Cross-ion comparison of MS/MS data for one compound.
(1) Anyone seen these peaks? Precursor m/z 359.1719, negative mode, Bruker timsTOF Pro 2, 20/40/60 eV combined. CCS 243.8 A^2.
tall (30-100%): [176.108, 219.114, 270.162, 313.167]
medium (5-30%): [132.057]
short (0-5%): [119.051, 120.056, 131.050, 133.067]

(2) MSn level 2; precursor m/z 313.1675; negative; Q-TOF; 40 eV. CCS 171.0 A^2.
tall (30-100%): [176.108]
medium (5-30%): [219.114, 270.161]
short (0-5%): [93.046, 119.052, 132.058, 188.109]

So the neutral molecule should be 314.1737 from 359.1719 as [M+HCOO]-; 314.1748 from 313.1675 as [M-H]-.
{"formula": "C17H22N4O2", "fragments": "from the [M+HCOO]- precursor, 313.167 C17H21N4O2-, 219.114 C12H15N2O2-, 176.108 C11H14NO-", "smiles": "Cc1n[nH]cc1CNC(=O)N1CCC(c2ccc(O)cc2)CC1"}
